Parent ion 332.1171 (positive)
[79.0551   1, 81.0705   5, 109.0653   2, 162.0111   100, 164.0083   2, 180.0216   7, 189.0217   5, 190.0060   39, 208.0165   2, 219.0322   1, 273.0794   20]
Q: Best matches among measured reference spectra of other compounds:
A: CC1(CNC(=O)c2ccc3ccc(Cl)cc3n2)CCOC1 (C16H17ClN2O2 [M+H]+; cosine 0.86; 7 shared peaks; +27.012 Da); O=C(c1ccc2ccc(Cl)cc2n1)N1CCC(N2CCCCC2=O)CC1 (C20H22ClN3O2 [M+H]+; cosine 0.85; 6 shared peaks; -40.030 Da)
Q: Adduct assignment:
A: [M+H]+
Q: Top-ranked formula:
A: C17H18ClN3O2
Q: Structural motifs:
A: amide; benzene ring; pyridine; piperidine; aryl chloride
Q: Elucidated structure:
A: NC(=O)CC1CCCCN1C(=O)c1nc2ccccc2cc1Cl
Q: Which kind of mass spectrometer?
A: Bruker timsTOF Pro 2
Q: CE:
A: 40 eV
Q: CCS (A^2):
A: 171.9
